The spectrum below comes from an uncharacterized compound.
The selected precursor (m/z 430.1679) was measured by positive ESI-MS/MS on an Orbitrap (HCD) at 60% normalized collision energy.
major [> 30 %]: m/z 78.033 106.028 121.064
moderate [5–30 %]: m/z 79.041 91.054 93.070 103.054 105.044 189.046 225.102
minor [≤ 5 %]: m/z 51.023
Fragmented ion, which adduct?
[M+H]+
Give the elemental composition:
C24H20FN5O2
Canonical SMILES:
CC(NC(=O)c1cn[nH]c1-c1ccccc1F)c1ccc(NC(=O)c2ccncc2)cc1
